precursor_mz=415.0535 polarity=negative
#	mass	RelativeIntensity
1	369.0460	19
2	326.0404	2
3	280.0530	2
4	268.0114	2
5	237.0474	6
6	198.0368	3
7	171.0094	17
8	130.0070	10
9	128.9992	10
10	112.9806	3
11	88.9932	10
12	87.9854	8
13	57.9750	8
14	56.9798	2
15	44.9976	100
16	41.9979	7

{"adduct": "[M+HCOO]-", "neutral_mass": "370.0558", "formula": "C17H14N4O2S2", "fragments": "41.9979 CNO-", "smiles": "NC(=O)CSc1nnc(CN2c3ccccc3Sc3ccccc32)o1", "instrument": "Orbitrap ID-X", "collision_energy": "NCE 15/20/60 merged"}
